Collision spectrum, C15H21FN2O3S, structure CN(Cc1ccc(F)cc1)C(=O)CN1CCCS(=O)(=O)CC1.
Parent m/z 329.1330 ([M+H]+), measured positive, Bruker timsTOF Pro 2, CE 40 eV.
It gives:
+++ (> 30 %): 162.059
++ (5–30 %): 107.017, 109.045, 164.056
+ (≤ 5 %): 91.021, 96.081, 118.032
CCS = 177.3
